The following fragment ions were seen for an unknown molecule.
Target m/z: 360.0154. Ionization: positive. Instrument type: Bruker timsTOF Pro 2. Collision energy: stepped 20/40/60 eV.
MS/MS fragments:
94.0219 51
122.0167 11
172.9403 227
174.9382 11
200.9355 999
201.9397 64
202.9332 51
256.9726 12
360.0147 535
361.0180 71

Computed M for [M+H]+: 360.0154 - 1.0073 = 359.0081
The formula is C16H11BrFN3O (+3.3 ppm, RDBE 12).
Breaking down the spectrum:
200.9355 C7H3BrFO+, loss of C9H9N3
172.9403 C6H3BrF+, loss of C10H9N3O
94.0219 C6H3F+, loss of C10H9BrN3O
Annotated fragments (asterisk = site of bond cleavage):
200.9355 *C(=O)c1c(F)cccc1Br
172.9403 *c1c(F)cccc1Br
94.0219 *c1cccc(F)c1*
Annotation: O=C(Nc1cnn(-c2ccccc2)c1)c1c(F)cccc1Br, C16H11BrFN3O
